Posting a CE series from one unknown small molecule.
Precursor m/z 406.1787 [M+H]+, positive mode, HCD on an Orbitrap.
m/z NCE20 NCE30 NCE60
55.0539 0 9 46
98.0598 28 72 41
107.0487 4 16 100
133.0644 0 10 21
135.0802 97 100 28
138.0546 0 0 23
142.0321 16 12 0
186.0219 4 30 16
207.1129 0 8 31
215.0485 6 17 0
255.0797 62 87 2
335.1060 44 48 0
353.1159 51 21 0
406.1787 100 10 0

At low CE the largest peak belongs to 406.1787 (C20H28N3O4S+); by high CE, 107.0487 (C7H7O+) is largest.
1. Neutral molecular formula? C20H27N3O4S
2. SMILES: CCOc1ccc(CNS(=O)(=O)c2cc(C(=O)N3CCCC3)n(C)c2C)cc1
3. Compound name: N-[(4-ETHOXYPHENYL)METHYL]-1,2-DIMETHYL-5-(PYRROLIDINE-1-CARBONYL)-1H-PYRROLE-3-SULFONAMIDE
